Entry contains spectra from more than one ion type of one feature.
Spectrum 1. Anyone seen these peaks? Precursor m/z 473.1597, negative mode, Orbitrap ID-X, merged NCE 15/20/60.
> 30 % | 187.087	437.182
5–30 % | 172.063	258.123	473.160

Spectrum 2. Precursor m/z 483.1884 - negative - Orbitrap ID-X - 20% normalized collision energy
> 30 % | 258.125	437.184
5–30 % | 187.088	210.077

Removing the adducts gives 438.1903 from 473.1597 as [M+Cl]-, 438.1902 from 483.1884 as [M+HCOO]-.
1. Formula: C23H26N4O5
2. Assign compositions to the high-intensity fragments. from the [M+HCOO]- precursor, 437.184 C23H25N4O5-; 258.125 C14H16N3O2-; 187.088 C11H11N2O-
3. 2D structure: CCNC(=O)CCc1nc2ccccc2n(CC(=O)Nc2cc(OC)cc(OC)c2)c1=O
4. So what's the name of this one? 3-(4-{[(3,5-DIMETHOXYPHENYL)CARBAMOYL]METHYL}-3-OXO-3,4-DIHYDROQUINOXALIN-2-YL)-N-ETHYLPROPANAMIDE
